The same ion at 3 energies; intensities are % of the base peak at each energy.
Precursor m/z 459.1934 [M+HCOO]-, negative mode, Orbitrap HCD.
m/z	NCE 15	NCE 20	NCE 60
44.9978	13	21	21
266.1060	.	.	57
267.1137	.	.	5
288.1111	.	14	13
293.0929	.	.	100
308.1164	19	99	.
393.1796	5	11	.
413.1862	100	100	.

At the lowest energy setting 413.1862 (C23H26FN2O4-) is the base peak; at the highest, 293.0929 (C17H13N2O3-) is.
Fragments: 413.1862 C23H26FN2O4-; 308.1164 C18H16N2O3-; 293.0929 C17H13N2O3-; 288.1111 C15H16N2O4-
Formula: C23H27FN2O4
Class: Benzenoids > Benzene and substituted derivatives > Benzoic acids and derivatives
Smiles: CC(=O)Nc1c(F)cc(C(=O)NC2CCC(O)CC2)cc1OC(C)c1ccccc1
